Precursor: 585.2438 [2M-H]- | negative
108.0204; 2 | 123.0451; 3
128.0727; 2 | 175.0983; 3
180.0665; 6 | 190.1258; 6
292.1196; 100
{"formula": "C15H19NO5", "fragments": "292.1196 C15H18NO5-, 190.1258 C12H16NO-, 180.0665 C9H10NO3-", "smiles": "OC(=O)C1CCCN(C(=O)COc2ccc(OC)cc2)C1", "name": "1-[2-(4-methoxyphenoxy)acetyl]piperidine-3-carboxylic acid", "instrument": "Bruker timsTOF Pro 2", "collision_energy": "stepped 20/40/60 eV", "ccs": "229.5"}
